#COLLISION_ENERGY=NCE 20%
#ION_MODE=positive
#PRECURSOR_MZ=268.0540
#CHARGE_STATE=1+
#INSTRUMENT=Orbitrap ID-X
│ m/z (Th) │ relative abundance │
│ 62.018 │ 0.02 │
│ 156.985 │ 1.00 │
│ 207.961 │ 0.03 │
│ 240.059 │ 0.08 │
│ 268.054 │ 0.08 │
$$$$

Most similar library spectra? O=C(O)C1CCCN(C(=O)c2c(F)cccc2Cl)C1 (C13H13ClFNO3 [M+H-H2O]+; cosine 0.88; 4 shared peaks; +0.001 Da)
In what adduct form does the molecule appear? [M+H-H2O]+
Molecular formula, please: C13H13ClFNO3
What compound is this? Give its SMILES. O=C(O)C1CCCN(C(=O)c2cc(Cl)ccc2F)C1
